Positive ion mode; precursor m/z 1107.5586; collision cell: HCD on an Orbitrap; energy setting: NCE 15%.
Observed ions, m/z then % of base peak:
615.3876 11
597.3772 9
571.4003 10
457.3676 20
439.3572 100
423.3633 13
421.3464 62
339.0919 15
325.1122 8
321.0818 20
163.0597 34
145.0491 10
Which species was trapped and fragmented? [M+H]+
Q: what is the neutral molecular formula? C53H86O24
Compound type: Prenol lipids / Terpene glycosides
Propose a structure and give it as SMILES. CC1(C)CC2C3=CCC4C5(C)CCC(OC6OC(C(=O)O)C(O)C(O)C6OC6OC(CO)C(O)C(O)C6O)C(C)(CO)C5CCC4(C)C3(C)CCC2(C)C(OC2OCC(O)C(OC3OC(CO)C(O)C(O)C3O)C2O)C1O
